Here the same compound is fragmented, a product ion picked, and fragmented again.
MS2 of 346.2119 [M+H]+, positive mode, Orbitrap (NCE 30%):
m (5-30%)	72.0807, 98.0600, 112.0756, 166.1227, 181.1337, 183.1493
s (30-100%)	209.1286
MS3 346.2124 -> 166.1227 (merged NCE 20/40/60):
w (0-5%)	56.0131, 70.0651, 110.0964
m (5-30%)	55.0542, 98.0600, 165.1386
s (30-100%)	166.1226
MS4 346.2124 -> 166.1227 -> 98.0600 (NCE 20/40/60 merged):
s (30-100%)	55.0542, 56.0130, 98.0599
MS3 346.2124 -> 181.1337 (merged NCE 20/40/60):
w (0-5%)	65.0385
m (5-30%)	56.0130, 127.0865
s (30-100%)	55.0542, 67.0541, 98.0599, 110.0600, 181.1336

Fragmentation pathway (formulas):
C19H28N3O3+ -(C9H12N2O2)-> C10H16NO+ -(C5H8)-> C5H8NO+
C19H28N3O3+ -(C9H11NO2)-> C10H17N2O+
FORMULA	C19H27N3O3
SMILES	O=C(NCCc1cccc(O)c1)N1CCC(C(=O)N2CCCC2)CC1
